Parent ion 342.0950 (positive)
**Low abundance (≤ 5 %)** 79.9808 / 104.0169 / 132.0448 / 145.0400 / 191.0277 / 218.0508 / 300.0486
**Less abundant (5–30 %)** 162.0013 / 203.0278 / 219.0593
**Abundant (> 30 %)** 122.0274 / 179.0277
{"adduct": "[M+H]+", "formula": "C14H19N3O3S2", "fragments": "179.0277 C8H7N2OS+; 162.0013 C8H4NOS+; 122.0274 C3H8NO2S+", "rdbe": "7", "smiles": "CC(C)n1c(SCCCS(N)(=O)=O)nc2ccccc2c1=O", "instrument": "Bruker timsTOF Pro 2", "collision_energy": "40 eV"}
